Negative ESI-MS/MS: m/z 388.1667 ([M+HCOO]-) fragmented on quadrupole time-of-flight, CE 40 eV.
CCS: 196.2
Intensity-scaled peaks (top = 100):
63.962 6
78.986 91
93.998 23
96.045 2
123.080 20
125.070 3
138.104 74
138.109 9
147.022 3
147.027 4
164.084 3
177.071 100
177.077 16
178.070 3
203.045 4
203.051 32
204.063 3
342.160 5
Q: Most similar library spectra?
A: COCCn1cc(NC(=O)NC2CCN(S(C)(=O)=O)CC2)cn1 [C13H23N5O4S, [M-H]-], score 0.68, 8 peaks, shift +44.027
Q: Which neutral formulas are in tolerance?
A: C22H21N3O (+0.1 ppm), C12H19F2N9O (+1.3 ppm), C14H25N5O3S (+2.0 ppm), C12H24F3N5OS (+9.1 ppm); 45 CHNOPSFCl formulas within 10 ppm
Q: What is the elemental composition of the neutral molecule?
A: C14H25N5O3S
Q: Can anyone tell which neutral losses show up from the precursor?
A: CH2O2 (formic acid from the adduct) to 342.160
Q: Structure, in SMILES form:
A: CC(C)c1nn(C)cc1NC(=O)NC1CCN(S(C)(=O)=O)CC1
